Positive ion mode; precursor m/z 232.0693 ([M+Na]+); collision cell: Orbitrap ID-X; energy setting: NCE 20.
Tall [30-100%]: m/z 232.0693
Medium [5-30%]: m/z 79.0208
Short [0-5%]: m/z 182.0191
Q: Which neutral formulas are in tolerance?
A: C9H11N3O3 (+0.2 ppm), C7H13F2N3S (+1.2 ppm)
Q: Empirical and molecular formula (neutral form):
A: C9H11N3O3
